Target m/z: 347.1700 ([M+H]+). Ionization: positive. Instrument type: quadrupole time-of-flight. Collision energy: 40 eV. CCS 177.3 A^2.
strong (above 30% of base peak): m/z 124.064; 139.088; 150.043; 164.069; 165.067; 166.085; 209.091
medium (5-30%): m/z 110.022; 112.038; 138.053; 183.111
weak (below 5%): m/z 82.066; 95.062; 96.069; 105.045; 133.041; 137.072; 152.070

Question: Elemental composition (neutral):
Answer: C15H21F3N4O2
Question: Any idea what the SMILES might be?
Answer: COc1ncc(C)cc1NC(=O)NCC1CCN(CC(F)(F)F)C1
